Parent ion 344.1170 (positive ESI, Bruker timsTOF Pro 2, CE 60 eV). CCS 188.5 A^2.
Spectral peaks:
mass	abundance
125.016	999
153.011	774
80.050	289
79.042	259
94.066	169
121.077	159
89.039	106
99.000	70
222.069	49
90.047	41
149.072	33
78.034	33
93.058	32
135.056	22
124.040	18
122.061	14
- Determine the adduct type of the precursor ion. [M+H]+
- What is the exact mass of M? 343.1088
- Precursor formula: C18H19ClN3O2+
- Which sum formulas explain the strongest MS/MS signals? 222.069 C12H13ClNO+, 153.011 C8H6ClO+, 125.016 C7H6Cl+, 121.077 C7H9N2+, 90.047 C7H6+, 89.039 C7H5+, 80.050 C5H6N+, 79.042 C5H5N+
- Motif-indicating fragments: 125.016 = chlorobenzyl
- Formula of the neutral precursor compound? C18H18ClN3O2
- Resolved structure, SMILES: Cc1cc(Cl)ccc1C(=O)N1CCN(C(=O)c2ccncc2)CC1
